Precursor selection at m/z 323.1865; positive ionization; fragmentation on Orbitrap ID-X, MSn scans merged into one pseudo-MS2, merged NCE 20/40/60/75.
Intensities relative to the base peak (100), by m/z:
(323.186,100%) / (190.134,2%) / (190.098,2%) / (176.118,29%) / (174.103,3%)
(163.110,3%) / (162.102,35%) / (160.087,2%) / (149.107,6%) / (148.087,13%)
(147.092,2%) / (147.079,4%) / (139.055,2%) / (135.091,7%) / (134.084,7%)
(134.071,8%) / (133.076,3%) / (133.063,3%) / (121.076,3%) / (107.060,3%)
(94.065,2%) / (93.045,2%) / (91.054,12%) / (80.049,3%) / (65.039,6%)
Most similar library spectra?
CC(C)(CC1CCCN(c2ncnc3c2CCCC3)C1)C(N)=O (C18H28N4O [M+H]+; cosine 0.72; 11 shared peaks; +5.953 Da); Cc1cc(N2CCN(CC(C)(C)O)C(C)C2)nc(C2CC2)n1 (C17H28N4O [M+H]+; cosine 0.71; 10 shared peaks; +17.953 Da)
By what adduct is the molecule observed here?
[M+H]+
Candidate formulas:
C15H27FO6 (+0.2 ppm), C19H22N4O (-0.4 ppm), C9H20F2N10O (+0.8 ppm), C11H24ClFN8 (-1.3 ppm), C14H22F4N4 (+3.6 ppm); 13 CHNOPSFCl formulas within 5 ppm
Candidate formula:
C19H22N4O
Which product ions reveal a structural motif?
91.054 = benzyl/tropylium
What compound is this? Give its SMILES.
O=C1CN(c2ncnc3c2CCCC3)CCN1Cc1ccccc1
Chemical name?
1-Benzyl-4-(5,6,7,8-tetrahydroquinazolin-4-yl)piperazin-2-one
